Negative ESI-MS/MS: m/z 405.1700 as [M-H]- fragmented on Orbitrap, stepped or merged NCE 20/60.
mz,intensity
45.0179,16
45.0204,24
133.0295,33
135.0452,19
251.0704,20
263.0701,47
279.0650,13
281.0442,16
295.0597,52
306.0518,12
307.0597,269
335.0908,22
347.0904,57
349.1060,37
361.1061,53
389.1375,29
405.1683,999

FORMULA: C25H26O5
NAME: 6,8-diprenylgenistein
SMILES: CC(C)=CCc1c(O)c(CC=C(C)C)c2occ(-c3ccc(O)cc3)c(=O)c2c1O
MAIN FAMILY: Fabaceae
